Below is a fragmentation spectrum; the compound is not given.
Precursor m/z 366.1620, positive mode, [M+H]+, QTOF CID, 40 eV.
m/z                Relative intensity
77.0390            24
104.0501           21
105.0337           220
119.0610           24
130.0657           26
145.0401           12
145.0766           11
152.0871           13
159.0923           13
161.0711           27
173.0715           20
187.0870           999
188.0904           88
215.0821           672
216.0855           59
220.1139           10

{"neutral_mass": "365.1540", "precursor_ion": "C21H21FN3O2+", "fragments": "215.0821 C12H11N2O2+; 187.0870 C11H11N2O+", "diagnostic_ions": "77.0390 = phenyl", "formula": "C21H20FN3O2", "rdbe": "13", "groups": "amide, benzene ring, aryl fluoride", "smiles": "c1cc(F)cc2c1CCCN2C(=O)CCCc1nnc(-c2ccccc2)o1"}
